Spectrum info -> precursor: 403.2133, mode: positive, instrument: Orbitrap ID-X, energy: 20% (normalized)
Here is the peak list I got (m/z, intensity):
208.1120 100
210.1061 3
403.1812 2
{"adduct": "[M+H]+", "formula": "C24H26N4O2", "rdbe": "14", "smiles": "CCN(C(=O)c1cc2n(n1)CCCO2)C(c1cccnc1)c1ccc2c(c1)CCC2"}
